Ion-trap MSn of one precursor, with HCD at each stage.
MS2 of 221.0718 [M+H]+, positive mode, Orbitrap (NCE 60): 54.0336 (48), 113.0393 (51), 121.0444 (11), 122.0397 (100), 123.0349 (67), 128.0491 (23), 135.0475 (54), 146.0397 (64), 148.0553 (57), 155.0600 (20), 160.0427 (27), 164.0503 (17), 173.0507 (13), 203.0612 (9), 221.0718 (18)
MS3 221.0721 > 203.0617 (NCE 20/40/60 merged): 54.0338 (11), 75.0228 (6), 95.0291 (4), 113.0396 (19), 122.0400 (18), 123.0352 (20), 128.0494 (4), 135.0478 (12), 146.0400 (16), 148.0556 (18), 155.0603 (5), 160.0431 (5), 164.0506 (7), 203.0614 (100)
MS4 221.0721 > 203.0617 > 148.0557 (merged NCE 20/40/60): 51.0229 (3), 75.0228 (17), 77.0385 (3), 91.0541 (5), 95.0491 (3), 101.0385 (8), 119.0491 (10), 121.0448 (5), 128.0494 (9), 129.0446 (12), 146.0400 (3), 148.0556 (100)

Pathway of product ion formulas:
C11H10FN2O2+ -(H2O)-> C11H8FN2O+ -(C2HNO)-> C9H7FN+
Question: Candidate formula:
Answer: C11H9FN2O2
Question: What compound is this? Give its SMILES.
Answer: Cc1cn(-c2ccc(F)cc2)nc1C(=O)O
